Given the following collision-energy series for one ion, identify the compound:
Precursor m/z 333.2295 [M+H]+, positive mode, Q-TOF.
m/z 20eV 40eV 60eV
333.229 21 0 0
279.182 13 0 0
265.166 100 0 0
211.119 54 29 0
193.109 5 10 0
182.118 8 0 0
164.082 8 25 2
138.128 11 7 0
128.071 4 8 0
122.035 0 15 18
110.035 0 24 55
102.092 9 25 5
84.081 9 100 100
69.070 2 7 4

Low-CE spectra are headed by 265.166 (C13H21N4O2+); high-CE spectra are headed by 84.081 (C5H10N+).
Determine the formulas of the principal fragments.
279.182 C14H23N4O2+, 265.166 C13H21N4O2+, 211.119 C9H15N4O2+, 193.109 C9H13N4O+, 164.082 C8H10N3O+, 138.128 C9H16N+, 122.035 C5H4N3O+, 110.035 C4H4N3O+
Suggest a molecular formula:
C18H28N4O2
Can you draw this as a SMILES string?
C(OC1CCCN(C(=O)Nc2cnn(C(C)C3CC3)c2)C1)C1CC1
Any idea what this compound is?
N-[1-(1-cyclopropylethyl)-1H-pyrazol-4-yl]-3-(cyclopropylmethoxy)piperidine-1-carboxamide
